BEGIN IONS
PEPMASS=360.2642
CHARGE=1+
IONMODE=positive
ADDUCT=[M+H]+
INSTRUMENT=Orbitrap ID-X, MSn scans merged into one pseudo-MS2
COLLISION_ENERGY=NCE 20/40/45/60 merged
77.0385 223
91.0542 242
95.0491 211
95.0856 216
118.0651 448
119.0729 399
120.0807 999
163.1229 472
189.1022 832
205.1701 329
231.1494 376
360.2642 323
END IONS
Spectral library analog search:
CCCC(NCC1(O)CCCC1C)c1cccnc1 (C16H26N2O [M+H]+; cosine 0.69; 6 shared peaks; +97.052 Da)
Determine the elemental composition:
C21H33N3O2
Notes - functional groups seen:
amide, alcohol, tertiary amine, aniline nitrogen, benzene ring, piperazine
Deduced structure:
CC(C)N1CCN(c2ccc(C(=O)NCC3CCCCC3O)cc2)CC1
